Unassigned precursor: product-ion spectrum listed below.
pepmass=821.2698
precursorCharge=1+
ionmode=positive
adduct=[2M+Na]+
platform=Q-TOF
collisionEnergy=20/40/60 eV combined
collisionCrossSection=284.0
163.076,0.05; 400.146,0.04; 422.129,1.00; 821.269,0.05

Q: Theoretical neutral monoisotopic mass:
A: 399.1394
Q: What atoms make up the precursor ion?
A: C42H38F4N6NaO6+
Q: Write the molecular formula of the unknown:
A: C21H19F2N3O3
Q: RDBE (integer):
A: 13
Q: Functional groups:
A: amide; benzene ring; pyrazole; aryl fluoride
Q: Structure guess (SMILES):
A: Cc1cc(C(=O)NCc2ccc3c(c2)OCCCO3)nn1-c1c(F)cccc1F
